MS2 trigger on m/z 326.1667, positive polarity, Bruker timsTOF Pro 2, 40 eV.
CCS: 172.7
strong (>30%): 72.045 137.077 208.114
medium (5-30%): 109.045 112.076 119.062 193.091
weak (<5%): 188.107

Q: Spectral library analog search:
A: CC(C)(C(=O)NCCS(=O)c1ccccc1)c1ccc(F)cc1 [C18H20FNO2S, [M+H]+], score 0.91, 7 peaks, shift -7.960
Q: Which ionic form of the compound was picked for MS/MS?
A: [M+H]+
Q: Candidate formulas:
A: C19H20FN3O (+1.2 ppm), C16H21F2N3O2 (-2.3 ppm), C13H22F3N3O3 (-5.9 ppm); 29 CHNOPSFCl formulas within 10 ppm
Q: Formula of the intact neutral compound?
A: C19H20FN3O
Q: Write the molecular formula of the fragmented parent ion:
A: C19H21FN3O+
Q: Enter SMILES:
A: CC(C)(C(=O)NCCn1cnc2ccccc21)c1ccc(F)cc1
Q: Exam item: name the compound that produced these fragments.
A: N-[2-(1H-1,3-benzodiazol-1-yl)ethyl]-2-(4-fluorophenyl)-2-methylpropanamide
